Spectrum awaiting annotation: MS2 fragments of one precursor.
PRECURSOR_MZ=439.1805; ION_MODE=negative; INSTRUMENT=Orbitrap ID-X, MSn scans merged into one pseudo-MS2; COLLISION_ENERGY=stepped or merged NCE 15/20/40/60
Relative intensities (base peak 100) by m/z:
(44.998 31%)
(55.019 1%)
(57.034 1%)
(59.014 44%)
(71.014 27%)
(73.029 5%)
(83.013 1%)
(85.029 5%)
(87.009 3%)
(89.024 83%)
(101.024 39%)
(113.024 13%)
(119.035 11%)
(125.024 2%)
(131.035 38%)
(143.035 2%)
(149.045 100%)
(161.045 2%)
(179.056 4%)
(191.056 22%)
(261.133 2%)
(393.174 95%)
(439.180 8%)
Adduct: [M+HCOO]-
Formula: C17H30O10
Name: (Z)-3-Hexenylvicianoside
Smiles: CCC=CCCOC1OC(COC2OCC(O)C(O)C2O)C(O)C(O)C1O
